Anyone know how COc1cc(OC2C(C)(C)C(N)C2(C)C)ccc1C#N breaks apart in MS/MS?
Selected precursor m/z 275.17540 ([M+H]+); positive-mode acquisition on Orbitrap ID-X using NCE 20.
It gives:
peaks = {67.05418: 15, 81.06985: 4, 95.08553: 2, 109.10116: 100, 110.10897: 35, 150.05508: 2, 174.09164: 4, 188.07083: 2, 202.08647: 38, 216.10222: 8, 258.14923: 23}
